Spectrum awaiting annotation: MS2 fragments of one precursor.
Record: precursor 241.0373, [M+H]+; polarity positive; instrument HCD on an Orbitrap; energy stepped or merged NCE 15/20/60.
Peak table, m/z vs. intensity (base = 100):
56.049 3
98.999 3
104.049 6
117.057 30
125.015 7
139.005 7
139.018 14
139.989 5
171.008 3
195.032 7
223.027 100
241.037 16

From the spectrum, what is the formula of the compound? C10H9ClN2O3. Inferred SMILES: O=C(O)c1cc(N2CCNC2=O)ccc1Cl. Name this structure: 2-chloro-5-(2-oxoimidazolidin-1-yl)benzoic acid.
